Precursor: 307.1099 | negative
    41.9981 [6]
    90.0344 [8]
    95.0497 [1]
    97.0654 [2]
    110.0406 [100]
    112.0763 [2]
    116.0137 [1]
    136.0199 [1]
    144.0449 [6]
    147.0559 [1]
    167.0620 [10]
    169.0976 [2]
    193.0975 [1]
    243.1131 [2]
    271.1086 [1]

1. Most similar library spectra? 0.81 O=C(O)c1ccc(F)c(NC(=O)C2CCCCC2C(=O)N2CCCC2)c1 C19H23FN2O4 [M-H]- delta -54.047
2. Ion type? [M-H]-
3. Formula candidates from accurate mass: C15H17FN2O4 (-0.2 ppm), C15H23ClF2S (-1.7 ppm), C11H21F4O3P (+2.4 ppm); 23 CHNOPSFCl formulas within 5 ppm
4. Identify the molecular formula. C15H17FN2O4
5. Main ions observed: 110.0406 C6H5FN-, 90.0344 C6H4N-, 41.9981 CNO-
6. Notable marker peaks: 41.9981 = cyanate
7. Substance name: 2-fluoro-5-[2-(2-oxoazepan-1-yl)acetamido]benzoic acid
8. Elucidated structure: O=C(CN1CCCCCC1=O)Nc1ccc(F)c(C(=O)O)c1
9. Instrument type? Orbitrap ID-X
10. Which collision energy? NCE 60
